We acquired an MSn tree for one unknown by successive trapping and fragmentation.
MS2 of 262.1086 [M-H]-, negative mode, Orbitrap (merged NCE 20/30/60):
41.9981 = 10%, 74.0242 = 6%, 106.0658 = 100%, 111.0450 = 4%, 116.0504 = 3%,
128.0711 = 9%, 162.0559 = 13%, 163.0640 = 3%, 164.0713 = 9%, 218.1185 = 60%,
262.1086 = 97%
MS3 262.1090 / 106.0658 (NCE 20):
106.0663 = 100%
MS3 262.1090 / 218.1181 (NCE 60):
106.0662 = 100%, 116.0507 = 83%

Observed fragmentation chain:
C14H16NO4-, minus C7H8O4 gives C7H8N-
C14H16NO4-, minus CO2 gives C13H16NO2-
1. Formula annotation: C14H17NO4
2. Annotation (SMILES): Cc1ccc(C(=O)O)cc1NC(=O)COCC1CC1
